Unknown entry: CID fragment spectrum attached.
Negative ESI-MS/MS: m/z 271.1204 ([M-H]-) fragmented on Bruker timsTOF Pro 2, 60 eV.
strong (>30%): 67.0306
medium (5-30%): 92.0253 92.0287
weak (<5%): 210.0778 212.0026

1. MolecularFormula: C14H16N4O2
2. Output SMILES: Cc1ccccc1C(=O)NCCNC(=O)c1ccn[nH]1
